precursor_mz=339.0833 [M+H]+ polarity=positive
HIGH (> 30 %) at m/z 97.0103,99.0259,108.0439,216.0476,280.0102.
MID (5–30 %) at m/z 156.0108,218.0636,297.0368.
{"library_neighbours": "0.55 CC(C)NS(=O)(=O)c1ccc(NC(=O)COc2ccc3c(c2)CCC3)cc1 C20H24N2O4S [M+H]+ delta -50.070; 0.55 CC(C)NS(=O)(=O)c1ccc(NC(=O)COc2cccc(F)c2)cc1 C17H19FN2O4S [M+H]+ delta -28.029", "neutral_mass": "338.0759", "candidate_formulas": "C15H18N2O3S2 (+0.4 ppm), C10H19ClN6OS2 (+2.9 ppm), C8H21ClFN4O3PS (+4.6 ppm); 55 CHNOPSFCl formulas within 5 ppm", "formula": "C15H18N2O3S2", "neutral_losses": "C3H6 (propene) to 297.0368", "smiles": "CC(C)NS(=O)(=O)c1ccc(NC(=O)Cc2cccs2)cc1", "instrument": "Orbitrap ID-X", "collision_energy": "NCE 30%"}
